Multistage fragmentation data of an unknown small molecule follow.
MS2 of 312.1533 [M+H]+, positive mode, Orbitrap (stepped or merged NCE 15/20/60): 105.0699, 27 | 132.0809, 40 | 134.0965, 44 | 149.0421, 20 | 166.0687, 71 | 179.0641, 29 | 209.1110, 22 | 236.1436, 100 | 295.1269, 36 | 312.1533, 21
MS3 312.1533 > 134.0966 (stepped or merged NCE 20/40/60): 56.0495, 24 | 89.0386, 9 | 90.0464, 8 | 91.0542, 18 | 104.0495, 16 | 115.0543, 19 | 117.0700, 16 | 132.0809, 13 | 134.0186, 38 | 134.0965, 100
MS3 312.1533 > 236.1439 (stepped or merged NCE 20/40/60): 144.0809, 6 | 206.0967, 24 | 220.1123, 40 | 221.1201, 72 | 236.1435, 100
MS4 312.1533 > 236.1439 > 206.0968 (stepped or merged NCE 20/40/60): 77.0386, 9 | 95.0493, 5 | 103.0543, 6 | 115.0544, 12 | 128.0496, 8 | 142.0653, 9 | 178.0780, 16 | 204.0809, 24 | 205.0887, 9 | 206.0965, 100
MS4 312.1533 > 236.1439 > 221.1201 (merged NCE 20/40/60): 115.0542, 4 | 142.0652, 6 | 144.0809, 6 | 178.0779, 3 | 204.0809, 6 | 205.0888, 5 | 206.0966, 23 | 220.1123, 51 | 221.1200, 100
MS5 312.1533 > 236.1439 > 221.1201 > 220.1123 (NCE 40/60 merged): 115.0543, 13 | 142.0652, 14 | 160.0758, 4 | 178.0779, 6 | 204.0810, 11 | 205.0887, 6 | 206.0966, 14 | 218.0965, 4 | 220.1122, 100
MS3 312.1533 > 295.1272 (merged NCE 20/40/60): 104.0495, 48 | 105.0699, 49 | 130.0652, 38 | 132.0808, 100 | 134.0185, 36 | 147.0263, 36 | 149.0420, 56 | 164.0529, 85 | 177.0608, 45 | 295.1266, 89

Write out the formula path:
C18H22N3S+ -(C9H10N2S)-> C9H12N+
C18H22N3S+ -(CH4N2S)-> C17H18N+ -(C2H6)-> C15H12N+
C18H22N3S+ -(CH4N2S)-> C17H18N+ -(CH3)-> C16H15N+ -(H)-> C16H14N+
C18H22N3S+ -(H3N)-> C18H19N2S+
1. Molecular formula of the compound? C18H21N3S
2. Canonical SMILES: CCC1(c2ccccc2)NC(=S)N(c2ccc(C)c(C)c2)N1
